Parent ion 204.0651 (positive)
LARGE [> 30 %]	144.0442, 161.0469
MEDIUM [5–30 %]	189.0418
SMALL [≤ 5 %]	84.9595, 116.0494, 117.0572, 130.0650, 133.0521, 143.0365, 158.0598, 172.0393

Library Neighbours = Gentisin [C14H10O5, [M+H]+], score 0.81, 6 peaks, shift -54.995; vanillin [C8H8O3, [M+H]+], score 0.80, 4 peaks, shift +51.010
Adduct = [M+H]+
Neutral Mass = 203.0582
Candidate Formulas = C9H11F2NS (-1.0 ppm), C11H9NO3 (-2.1 ppm), C6H10ClN5O (+2.1 ppm), C5H10N5O2P (+3.0 ppm), C6H9F4NO2 (+4.3 ppm)
Formula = C11H9NO3
Fragments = 189.0418 C10H7NO3+, 161.0469 C9H7NO2+, 144.0442 C9H6NO+
Smiles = COc1ccc(C(=O)O)c2cnccc12
Instrument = Orbitrap ID-X
Collision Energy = NCE 60%
